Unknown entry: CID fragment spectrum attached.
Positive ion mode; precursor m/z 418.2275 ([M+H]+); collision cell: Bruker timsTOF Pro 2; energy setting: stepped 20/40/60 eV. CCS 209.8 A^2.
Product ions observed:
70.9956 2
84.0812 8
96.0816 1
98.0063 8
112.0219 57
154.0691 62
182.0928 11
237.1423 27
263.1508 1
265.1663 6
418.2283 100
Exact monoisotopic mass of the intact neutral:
417.2198
Precursor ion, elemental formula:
C21H32N5O2S+
What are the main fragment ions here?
265.1663 C13H21N4O2+, 237.1423 C13H21N2S+, 182.0928 C8H12N3O2+, 154.0691 C8H12NS+, 112.0219 C5H6NS+, 98.0063 C4H4NS+, 84.0812 C5H10N+
Assignment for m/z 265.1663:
C13H21N4O2+
Which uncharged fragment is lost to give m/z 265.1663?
C8H11NS
Class-specific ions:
84.0812 = tetrahydropyridinium (piperidine type)
What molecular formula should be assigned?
C21H31N5O2S
Determine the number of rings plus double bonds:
9
Substructures:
alcohol; tertiary amine; aniline nitrogen; piperidine; pyrrolidine; thiazole
Best-matching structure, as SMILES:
CC(C)Cc1ncc(CN2CCCC(n3ncc(N4CCC(O)C4)cc3=O)C2)s1
